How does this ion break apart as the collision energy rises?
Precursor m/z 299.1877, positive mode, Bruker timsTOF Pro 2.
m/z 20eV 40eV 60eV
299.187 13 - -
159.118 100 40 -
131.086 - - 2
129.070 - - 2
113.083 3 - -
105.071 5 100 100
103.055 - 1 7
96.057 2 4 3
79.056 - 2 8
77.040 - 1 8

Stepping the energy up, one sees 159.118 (C12H15+) lose its lead to 105.071 (C8H9+).
Adduct: [M+H]+
Fragments: 159.118 C12H15+, 105.071 C8H9+
Formula: C17H22N4O
Smiles: Cc1cccc(C2(C(=O)NC(C)c3nc[nH]n3)CCCC2)c1
Name: 1-(3-methylphenyl)-N-[1-(1H-1,2,4-triazol-3-yl)ethyl]cyclopentane-1-carboxamide
